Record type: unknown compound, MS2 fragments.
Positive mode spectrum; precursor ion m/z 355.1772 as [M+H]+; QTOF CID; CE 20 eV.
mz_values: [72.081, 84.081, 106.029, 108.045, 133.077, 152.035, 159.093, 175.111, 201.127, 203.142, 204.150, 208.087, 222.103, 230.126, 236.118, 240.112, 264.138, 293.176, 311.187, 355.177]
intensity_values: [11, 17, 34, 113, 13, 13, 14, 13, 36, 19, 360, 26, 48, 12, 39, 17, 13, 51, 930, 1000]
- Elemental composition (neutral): C19H22N4O3
- Can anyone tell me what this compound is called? 5-{[2-(4-ethylpiperazin-1-yl)phenyl]carbamoyl}pyridine-2-carboxylic acid
- Assigned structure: c1(C(=O)Nc2ccccc2N2CCN(CC)CC2)ccc(C(=O)O)nc1
